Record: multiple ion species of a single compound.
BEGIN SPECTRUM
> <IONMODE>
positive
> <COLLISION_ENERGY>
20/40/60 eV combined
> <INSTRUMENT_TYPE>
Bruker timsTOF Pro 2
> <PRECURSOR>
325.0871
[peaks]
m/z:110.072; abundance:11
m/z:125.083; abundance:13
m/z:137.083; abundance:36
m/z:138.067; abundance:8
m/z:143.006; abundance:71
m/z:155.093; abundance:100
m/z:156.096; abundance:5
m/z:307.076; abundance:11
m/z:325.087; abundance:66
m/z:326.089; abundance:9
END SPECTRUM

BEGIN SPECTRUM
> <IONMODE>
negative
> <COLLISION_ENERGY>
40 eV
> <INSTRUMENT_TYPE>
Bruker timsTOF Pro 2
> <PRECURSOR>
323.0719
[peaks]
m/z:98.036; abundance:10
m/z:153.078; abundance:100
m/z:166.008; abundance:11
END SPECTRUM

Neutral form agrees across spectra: 324.0798 from 325.0871 as [M+H]+; 324.0792 from 323.0719 as [M-H]-.
{"formula": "C14H14ClFN4O2", "fragments": "from the [M-H]- precursor, 153.078 C6H9N4O-; 98.036 C3H4N3O-", "smiles": "c1(CC(=O)NC2CCOC2c2ncn[nH]2)c(F)cccc1Cl", "name": "2-(2-chloro-6-fluorophenyl)-N-[(2R,3S)-2-(1H-1,2,4-triazol-5-yl)oxolan-3-yl]acetamide"}
